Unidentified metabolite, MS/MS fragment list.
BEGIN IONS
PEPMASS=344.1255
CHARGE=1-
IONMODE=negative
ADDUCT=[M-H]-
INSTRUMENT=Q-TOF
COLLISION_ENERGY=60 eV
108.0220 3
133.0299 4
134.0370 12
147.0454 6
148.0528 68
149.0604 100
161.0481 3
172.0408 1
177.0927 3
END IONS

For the [M-H]- case the neutral comes to 344.1255 + 1.0073 = 345.1328 Da.
10 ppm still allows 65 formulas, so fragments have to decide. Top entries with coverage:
C17H19N3O5 +0.9 ppm, 100%
C10H19N9O3S -1.1 ppm, 100%
C18H15N7O -3.0 ppm, 100%
C11H20N7O4P +3.9 ppm, 100%
Both C17H19N3O5 and C18H15N7O annotate the same product ions, yet the formula is C17H19N3O5 (+0.9 ppm, RDBE 10).
Main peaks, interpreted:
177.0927 C11H13O2-, loss of C6H5N3O3
149.0604 C9H9O2-, loss of C8H9N3O3
148.0528 C7H6N3O-, loss of C10H12O4
147.0454 C9H7O2-, loss of C8H11N3O3
134.0370 C6H4N3O-, loss of C11H14O4
133.0299 C8H5O2-, loss of C9H13N3O3
108.0220 C4H2N3O-, loss of C13H16O4
We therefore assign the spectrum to O(CC)c1cccc2c1OCC(C(=O)Nc1ccn(CC(=O)O)n1)C2, a compound of formula C17H19N3O5.
